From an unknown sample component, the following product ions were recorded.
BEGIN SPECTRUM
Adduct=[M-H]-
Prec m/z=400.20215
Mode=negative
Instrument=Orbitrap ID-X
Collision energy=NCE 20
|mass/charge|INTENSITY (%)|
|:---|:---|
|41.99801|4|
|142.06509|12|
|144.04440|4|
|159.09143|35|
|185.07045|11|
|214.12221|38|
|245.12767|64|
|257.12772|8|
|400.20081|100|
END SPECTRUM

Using [M-H]-, the arithmetic 400.20215 + 1.0073 gives 401.2094 Da for M.
How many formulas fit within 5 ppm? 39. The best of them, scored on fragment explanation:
C17H31N5O4S -0.6 ppm, 89%
C15H25F2N9O2 -1.2 ppm, 100%
C25H27N3O2 -2.2 ppm, 100%
C16H29FN7O2P -2.5 ppm, 100%
C17H29ClFN7O -3.0 ppm, 94%
Rather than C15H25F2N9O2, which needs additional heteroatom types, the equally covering C25H27N3O2 is selected (-2.2 ppm, RDBE 14).
Formulas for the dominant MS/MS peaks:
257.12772 C15H17N2O2-, loss of C10H9N
245.12767 C14H17N2O2-, loss of C11H9N
214.12221 C14H16NO-, loss of C11H10N2O
185.07045 C11H9N2O-, loss of C14H17NO
159.09143 C10H11N2-, loss of C15H15NO2
144.04440 C9H6NO-, loss of C16H20N2O
142.06509 C10H8N-, loss of C15H18N2O2
41.99801 CNO-, loss of C24H26N2O; cyanate
Substructures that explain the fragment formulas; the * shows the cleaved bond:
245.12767 *N(*)C(=O)C(CC(C)C)N1Cc2ccccc2C1=O
144.04440 *C(*)N1Cc2ccccc2C1=O
Compound: N1(C(=O)C(CC(C)C)N2Cc3ccccc3C2=O)CCc2[nH]c3ccccc3c2C1; Formula: C25H27N3O2
Class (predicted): Organic acids and derivatives > Carboxylic acids and derivatives > Amino acids, peptides, and analogues
